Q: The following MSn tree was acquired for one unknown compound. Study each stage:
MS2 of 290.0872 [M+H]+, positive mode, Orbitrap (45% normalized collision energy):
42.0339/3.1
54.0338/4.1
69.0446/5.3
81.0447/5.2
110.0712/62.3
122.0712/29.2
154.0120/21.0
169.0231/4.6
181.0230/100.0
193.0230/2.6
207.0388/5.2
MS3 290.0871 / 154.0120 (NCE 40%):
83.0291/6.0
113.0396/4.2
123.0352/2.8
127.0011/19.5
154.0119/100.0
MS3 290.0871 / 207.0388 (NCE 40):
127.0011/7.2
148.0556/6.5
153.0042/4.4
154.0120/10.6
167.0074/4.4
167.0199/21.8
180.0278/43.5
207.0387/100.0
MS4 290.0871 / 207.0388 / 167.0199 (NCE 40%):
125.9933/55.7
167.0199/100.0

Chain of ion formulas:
C13H13FN5S+, minus C6H8N4 gives C7H5FNS+
C13H13FN5S+, minus C3H5N3 gives C10H8FN2S+, minus C2H2N gives C8H6FNS+
1. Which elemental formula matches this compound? C13H12FN5S
2. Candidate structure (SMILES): Cc1nc(C2CN(c3nc4cccc(F)c4s3)C2)n[nH]1
